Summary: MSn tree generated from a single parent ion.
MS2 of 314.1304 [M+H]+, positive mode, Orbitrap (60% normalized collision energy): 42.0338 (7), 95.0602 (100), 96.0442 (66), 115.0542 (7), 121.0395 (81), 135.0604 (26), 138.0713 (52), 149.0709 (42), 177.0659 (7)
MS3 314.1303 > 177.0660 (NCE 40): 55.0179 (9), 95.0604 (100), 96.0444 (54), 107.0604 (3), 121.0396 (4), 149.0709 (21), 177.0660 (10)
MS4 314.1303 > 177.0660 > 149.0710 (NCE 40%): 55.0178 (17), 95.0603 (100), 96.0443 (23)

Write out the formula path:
C17H17FN3O2+ -(C8H8FN)-> C9H9N2O2+ -(CO)-> C8H9N2O+
1. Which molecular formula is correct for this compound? C17H16FN3O2
2. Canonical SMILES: CN1C(=O)CC(C(=O)Nc2ccncc2)C1c1ccc(F)cc1
